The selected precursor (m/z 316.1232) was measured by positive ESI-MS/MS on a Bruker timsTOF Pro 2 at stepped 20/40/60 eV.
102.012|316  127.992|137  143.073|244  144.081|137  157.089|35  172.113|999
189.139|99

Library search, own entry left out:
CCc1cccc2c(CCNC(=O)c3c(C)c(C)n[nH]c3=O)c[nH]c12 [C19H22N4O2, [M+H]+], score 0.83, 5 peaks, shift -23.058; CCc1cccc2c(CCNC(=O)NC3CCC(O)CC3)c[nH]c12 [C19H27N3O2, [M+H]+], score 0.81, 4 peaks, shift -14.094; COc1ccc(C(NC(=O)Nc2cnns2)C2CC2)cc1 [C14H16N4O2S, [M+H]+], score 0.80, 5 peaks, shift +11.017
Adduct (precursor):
[M+H]+
Formulas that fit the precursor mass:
C15H17N5OS (+1.7 ppm), C12H24ClFNO3P (-2.3 ppm), C12H15F2N5O3 (+5.2 ppm), C11H19F2NO7 (+9.4 ppm); 43 CHNOPSFCl formulas within 10 ppm
Identify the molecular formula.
C15H17N5OS
Q: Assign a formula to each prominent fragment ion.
172.113 C12H14N+; 144.081 C10H10N+; 143.073 C10H9N+; 127.992 C3H2N3OS+; 102.012 C2H4N3S+
How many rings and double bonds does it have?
10
Which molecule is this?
3-[2-(7-ethyl-1H-indol-3-yl)ethyl]-1-(1,3,4-thiadiazol-2-yl)urea
Molecular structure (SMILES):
CCc1cccc2c(CCNC(=O)Nc3nncs3)c[nH]c12
